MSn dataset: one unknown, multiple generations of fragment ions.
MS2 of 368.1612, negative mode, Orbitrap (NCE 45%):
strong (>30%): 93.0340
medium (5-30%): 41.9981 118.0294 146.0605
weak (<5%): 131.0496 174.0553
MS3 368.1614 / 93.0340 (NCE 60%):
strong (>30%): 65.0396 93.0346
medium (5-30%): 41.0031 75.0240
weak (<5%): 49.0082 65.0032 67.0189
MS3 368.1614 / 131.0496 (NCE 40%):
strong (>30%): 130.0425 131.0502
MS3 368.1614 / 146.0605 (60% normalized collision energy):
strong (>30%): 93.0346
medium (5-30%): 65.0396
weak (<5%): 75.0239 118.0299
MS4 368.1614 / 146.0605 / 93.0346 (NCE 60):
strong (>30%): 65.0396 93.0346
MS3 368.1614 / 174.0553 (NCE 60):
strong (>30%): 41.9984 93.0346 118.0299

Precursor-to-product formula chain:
C20H22N3O4-, minus C14H17N3O3 gives C6H5O-
C20H22N3O4-, minus C11H15N3O3 gives C9H7O-
C20H22N3O4-, minus C11H14N2O3 gives C9H8NO-, minus C3H3N gives C6H5O-
C20H22N3O4-, minus C10H14N2O2 gives C10H8NO2-
Adduct: [M-H]-
Formula: C20H23N3O4
Smiles: N#CC1(CCCN2C(=O)NC3(CCOc4ccccc43)C2=O)CCOCC1
